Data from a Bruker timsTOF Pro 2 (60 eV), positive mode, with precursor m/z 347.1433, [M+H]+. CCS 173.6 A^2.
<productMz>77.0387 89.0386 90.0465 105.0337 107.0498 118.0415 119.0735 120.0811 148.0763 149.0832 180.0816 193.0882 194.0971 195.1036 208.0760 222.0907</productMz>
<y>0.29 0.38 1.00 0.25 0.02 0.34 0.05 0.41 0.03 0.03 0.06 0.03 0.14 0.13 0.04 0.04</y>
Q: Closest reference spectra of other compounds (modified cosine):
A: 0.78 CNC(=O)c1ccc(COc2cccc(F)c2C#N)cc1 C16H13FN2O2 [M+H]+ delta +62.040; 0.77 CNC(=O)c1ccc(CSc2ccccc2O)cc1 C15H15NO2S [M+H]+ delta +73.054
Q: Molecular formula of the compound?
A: C18H22N2O3S
Q: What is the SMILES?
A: c1cc(N(C)Cc2ccc(C(=O)NC)cc2)ccc1S(=O)(=O)CC
